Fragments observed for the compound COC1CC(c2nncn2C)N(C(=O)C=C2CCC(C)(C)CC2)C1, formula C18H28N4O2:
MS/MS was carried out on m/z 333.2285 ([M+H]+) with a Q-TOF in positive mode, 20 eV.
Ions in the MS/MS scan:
dominant (>30%): 151.113 [C10H15O+], 183.125 [C8H15N4O+], 333.229 [C18H29N4O2+]
intermediate (5-30%): 84.057 [C3H6N3+], 100.077 [C5H10NO+]
minor (<5%): 250.181 [C15H24NO2+]
